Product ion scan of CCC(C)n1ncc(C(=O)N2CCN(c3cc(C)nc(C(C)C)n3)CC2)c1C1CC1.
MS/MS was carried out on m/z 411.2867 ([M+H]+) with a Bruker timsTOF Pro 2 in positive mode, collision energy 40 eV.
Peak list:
411.287 (100), 355.224 (75), 260.176 (13), 221.176 (38), 204.114 (18), 191.118 (64), 178.134 (9), 163.124 (6), 135.056 (59), 107.061 (21), 80.050 (3), 70.066 (2)
Ion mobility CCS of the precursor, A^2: 208.4
